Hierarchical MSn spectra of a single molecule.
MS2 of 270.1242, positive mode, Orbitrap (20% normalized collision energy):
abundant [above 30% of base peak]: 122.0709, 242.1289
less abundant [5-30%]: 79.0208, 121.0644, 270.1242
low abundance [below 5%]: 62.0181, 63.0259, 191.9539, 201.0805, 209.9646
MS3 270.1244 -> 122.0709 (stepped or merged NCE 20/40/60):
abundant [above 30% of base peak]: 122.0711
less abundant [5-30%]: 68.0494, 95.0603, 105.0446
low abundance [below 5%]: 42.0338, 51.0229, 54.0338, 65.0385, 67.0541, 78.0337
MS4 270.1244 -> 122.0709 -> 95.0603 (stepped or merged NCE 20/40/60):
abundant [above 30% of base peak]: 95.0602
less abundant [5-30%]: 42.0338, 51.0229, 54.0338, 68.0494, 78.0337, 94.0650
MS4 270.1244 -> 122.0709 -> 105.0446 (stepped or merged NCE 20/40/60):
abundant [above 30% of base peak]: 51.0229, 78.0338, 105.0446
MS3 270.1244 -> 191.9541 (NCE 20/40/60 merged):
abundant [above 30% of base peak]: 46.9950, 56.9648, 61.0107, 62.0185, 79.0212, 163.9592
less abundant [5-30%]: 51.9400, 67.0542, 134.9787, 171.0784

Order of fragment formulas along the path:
C15H16N3O2+ -(C9H8O2)-> C6H8N3+ -(CHN)-> C5H7N2+
C15H16N3O2+ -(C9H8O2)-> C6H8N3+ -(H3N)-> C6H5N2+
Adduct: [M+H-H2O]+
Formula: C15H17N3O3
Smiles: COc1cccc(C(O)C(=O)N2CCc3cn[nH]c3C2)c1
